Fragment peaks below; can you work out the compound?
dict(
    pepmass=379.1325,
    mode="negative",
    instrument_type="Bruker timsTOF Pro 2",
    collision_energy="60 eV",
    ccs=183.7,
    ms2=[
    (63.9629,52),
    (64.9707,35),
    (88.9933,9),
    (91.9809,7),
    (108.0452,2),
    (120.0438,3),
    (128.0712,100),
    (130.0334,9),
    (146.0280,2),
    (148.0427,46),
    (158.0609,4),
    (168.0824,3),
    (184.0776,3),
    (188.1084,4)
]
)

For [M-H]- the neutral molecule weighs 379.1325 + 1.0073 = 380.1398.
Filtering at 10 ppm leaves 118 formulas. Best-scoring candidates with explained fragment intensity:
C12H25N6O4PS +0.6 ppm, 98%
C11H21FN8O4S +1.9 ppm, 100%
C18H24N2O5S -2.1 ppm, 100%
Tie-break: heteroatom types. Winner C18H24N2O5S (-2.1 ppm, RDBE 8); runner-up C11H21FN8O4S needs more element kinds.
Proposed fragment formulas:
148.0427 C5H10NO2S-, loss of C13H13NO3
130.0334 C5H8NOS-, loss of C13H15NO4
128.0712 C6H10NO2-, loss of C12H13NO3S
64.9707 HO2S-, loss of C18H22N2O3
63.9629 O2S-, loss of C18H23N2O3
Proposed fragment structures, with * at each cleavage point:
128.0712 *N1CCCC(C(=O)O)C1
Final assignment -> 1-[(1-benzoylpiperidin-3-yl)sulfonyl]piperidine-3-carboxylic acid, C18H24N2O5S, O=C(O)C1CCCN(S(=O)(=O)C2CCCN(C(=O)c3ccccc3)C2)C1
